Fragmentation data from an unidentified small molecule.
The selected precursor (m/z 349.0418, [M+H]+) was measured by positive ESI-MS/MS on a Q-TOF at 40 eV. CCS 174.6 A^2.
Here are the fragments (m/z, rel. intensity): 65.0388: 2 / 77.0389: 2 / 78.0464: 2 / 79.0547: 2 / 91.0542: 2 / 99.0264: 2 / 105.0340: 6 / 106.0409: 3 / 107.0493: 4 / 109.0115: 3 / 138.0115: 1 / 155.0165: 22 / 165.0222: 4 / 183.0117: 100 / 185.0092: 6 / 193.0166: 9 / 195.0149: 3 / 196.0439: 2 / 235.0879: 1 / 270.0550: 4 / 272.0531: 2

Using [M+H]+, the arithmetic 349.0418 - 1.0073 gives 348.0345 Da for M.
136 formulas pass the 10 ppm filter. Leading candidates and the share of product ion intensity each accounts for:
C12H14FN2O5PS 0.0 ppm, 100%
C13H14ClFN2O4S -0.5 ppm, 100%
C14H12N4O3S2 -1.6 ppm, 99%
C12H12ClF2N4O2P -2.7 ppm, 100%
C16H13ClN2O3S +2.8 ppm, 100%
Fragment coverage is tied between C16H13ClN2O3S and C12H14FN2O5PS; the assignment is C16H13ClN2O3S (+2.8 ppm, RDBE 11).
Peak-by-peak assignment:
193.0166 C9H6ClN2O+, loss of C7H8O2S
183.0117 C8H7O3S+, loss of C8H7ClN2
165.0222 C8H6ClN2+, loss of C8H8O3S
155.0165 C7H7O2S+, loss of C9H7ClN2O
109.0115 C6H5S+, loss of C10H9ClN2O3
107.0493 C7H7O+, loss of C9H7ClN2O2S
105.0340 C7H5O+, loss of C9H9ClN2O2S; benzoyl
On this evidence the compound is N-(5-chloro-2-cyanophenyl)-3-methanesulfonyl-N-methylbenzamide (C16H13ClN2O3S), SMILES CN(C(=O)c1cccc(S(C)(=O)=O)c1)c1cc(Cl)ccc1C#N.
